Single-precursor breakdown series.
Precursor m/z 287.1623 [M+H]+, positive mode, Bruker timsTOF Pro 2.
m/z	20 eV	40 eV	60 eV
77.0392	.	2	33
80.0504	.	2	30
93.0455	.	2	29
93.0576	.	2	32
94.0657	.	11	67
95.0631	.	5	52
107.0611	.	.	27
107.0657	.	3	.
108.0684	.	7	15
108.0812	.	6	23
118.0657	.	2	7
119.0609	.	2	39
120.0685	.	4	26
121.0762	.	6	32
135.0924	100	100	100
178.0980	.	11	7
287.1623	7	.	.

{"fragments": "178.0980 C9H12N3O+, 135.0924 C8H11N2+, 121.0762 C7H9N2+, 120.0685 C7H8N2+, 119.0609 C7H7N2+, 108.0812 C7H10N+, 108.0684 C6H8N2+, 107.0611 C6H7N2+", "formula": "C14H18N6O", "smiles": "c1c(C(=O)NC2CCCc3nn(C)cc32)nnn1C1CC1", "name": "1-cyclopropyl-N-(2-methyl-4,5,6,7-tetrahydro-2H-indazol-4-yl)-1H-1,2,3-triazole-4-carboxamide"}
